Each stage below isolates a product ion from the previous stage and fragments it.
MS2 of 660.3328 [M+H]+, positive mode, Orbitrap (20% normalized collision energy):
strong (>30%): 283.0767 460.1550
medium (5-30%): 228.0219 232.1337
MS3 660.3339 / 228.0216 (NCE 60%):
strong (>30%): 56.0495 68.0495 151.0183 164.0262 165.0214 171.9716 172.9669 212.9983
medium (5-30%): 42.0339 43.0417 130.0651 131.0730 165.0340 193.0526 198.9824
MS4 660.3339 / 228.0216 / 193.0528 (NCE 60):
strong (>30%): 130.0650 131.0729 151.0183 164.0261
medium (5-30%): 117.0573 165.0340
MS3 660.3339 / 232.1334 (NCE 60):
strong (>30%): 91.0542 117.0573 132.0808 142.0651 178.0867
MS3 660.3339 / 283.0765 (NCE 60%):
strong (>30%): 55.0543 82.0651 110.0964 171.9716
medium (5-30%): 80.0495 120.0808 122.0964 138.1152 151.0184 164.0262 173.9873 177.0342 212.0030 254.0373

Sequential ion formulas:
C36H52Cl2N3O4+, minus C22H34Cl2N2O2 gives C14H18NO2+
C36H52Cl2N3O4+, minus C22H35NO4 gives C14H17Cl2N2+
Which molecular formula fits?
C36H51Cl2N3O4
Which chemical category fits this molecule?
Diazinanes / Piperazines
Top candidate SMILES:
CCCCCCCCCCCC(=O)OCN1C(=O)CCc2ccc(OCCCCN3CCN(c4cccc(Cl)c4Cl)CC3)cc21
Putative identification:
Aripiprazole lauroxil
